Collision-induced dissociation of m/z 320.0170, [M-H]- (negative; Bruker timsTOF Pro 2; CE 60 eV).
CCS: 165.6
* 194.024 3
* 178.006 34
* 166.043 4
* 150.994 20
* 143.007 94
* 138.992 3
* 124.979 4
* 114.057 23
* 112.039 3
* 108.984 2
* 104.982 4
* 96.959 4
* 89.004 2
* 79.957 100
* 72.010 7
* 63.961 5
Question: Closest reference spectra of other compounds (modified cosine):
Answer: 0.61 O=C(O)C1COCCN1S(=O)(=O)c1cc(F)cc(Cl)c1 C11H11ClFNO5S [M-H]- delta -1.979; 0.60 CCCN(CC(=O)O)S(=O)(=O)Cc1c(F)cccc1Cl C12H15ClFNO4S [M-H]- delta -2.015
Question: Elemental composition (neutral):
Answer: C12H13ClFNO4S
Question: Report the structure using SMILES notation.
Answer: C=CCN(CC(=O)O)S(=O)(=O)Cc1cc(Cl)ccc1F
